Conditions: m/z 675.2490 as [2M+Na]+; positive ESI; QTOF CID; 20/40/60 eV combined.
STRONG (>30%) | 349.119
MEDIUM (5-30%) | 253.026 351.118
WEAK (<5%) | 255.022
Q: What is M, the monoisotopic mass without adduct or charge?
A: 326.1300
Q: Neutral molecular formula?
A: C15H22N2O4S
Q: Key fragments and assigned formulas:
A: 349.119 C15H22N2NaO4S+
